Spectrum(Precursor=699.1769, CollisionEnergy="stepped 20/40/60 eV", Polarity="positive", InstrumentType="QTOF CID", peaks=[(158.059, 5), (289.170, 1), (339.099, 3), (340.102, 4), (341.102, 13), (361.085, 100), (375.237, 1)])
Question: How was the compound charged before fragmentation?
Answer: [2M+Na]+
Question: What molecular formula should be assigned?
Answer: C18H15ClN4O
Question: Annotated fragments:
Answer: 158.059 C10H8NO+
Question: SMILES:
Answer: Clc1ccc2nc(CNC(=O)c3cn(C)c4ccccc34)cn2c1
Question: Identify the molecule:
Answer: N-({6-chloroimidazo[1,2-a]pyridin-2-yl}methyl)-1-methyl-1H-indole-3-carboxamide
